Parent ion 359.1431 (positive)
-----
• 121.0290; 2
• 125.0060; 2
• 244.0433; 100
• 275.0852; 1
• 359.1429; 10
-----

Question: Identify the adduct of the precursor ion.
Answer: [M+H]+
Question: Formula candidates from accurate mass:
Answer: C13H28Cl2N4OS (-0.7 ppm), C19H22N2O3S (+2.0 ppm), C16H29ClF2S2 (-2.5 ppm), C12H16F6N6 (+4.9 ppm), C20H23O4P (+6.8 ppm); 91 CHNOPSFCl formulas within 10 ppm
Question: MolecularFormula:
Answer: C19H22N2O3S
Question: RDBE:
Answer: 10
Question: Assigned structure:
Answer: Cc1cc(C(=O)Nc2ccc(C(=O)N(C)C3CCOCC3)cc2)cs1
Question: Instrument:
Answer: Bruker timsTOF Pro 2
Question: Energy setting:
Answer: 20 eV
Question: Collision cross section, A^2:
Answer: 197.5
